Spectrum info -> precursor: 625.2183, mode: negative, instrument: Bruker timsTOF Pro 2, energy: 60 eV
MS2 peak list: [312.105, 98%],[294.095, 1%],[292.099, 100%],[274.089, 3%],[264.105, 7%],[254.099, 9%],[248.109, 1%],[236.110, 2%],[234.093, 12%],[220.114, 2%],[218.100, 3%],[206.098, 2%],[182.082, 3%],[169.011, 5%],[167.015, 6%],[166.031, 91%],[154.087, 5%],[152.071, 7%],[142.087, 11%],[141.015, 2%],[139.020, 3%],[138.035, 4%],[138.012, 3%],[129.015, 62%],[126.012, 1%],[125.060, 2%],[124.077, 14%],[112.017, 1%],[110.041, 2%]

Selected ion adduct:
[2M-H]-
How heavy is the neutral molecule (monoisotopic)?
313.1126
Ion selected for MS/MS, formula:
C30H33F4N2O8-
Give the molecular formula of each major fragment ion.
312.105 C15H16F2NO4-, 292.099 C15H15FNO4-, 166.031 C8H5FNO2-
Deduce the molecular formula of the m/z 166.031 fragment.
C8H5FNO2-
What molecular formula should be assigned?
C15H17F2NO4
How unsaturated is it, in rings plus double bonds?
7
Key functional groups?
carboxylic acid; amide; benzene ring; aryl fluoride
Suggested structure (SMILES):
O=C(COc1ccc(F)cc1F)NC1CCC(C(=O)O)CC1
